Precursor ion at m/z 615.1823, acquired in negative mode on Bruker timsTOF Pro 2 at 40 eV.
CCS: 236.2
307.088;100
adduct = [2M-H]-
formula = C13H16N4O3S
